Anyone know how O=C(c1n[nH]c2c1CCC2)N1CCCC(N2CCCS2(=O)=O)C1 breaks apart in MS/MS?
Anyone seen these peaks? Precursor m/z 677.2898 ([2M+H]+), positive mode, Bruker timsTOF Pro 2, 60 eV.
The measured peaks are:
mz,intensity,formula
84.081,18,C5H10N+
135.056,63,C7H7N2O+
164.084,7,
218.129,100,C12H16N3O+
CCS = 245.3
